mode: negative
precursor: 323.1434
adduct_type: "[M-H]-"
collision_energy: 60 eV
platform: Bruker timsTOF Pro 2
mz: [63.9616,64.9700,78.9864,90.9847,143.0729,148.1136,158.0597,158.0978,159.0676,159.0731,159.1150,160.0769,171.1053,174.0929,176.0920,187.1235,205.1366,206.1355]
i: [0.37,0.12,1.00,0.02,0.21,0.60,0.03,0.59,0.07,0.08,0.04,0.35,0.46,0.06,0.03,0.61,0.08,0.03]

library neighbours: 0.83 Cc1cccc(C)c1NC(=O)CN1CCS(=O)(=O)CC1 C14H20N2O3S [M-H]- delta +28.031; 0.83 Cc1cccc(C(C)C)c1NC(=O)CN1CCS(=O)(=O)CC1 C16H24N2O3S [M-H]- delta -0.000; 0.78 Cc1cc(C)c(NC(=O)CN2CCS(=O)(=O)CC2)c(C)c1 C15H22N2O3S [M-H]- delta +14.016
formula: C16H24N2O3S
fragments: 187.1235 C12H15N2-; 171.1053 C12H13N-; 160.0769 C10H10NO-; 158.0978 C11H12N-; 148.1136 C10H14N-; 78.9864 CH3O2S-; 64.9700 HO2S-; 63.9616 O2S-
name: N-(2,6-diethylphenyl)-2-(1,1-dioxo-1lambda6-thiomorpholin-4-yl)acetamide
smiles: CCc1cccc(CC)c1NC(=O)CN1CCS(=O)(=O)CC1
